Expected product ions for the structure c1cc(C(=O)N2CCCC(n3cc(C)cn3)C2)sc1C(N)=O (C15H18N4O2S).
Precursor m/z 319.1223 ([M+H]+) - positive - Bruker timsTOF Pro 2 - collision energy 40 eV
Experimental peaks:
110.990	19	C5H3OS+
142.066	3
153.996	100	C6H4NO2S+
155.992	5
237.070	5	C11H13N2O2S+
